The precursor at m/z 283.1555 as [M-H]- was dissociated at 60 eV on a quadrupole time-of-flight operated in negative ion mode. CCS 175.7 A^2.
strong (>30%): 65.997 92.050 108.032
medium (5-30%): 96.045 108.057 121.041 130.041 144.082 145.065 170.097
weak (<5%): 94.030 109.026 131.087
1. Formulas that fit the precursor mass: C16H20N4O (-3.3 ppm), C10H25ClN4O3 (+4.4 ppm), C16H25FOS (+6.2 ppm), C8H21FN6O4 (+6.8 ppm); 16 CHNOPSFCl formulas within 10 ppm
2. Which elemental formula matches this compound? C16H20N4O
3. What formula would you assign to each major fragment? 170.097 C12H12N-; 145.065 C10H9O-; 144.082 C10H10N-
4. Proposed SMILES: Cc1ccc(CN(C(=O)c2n[nH]nc2C)C2CC2)cc1C
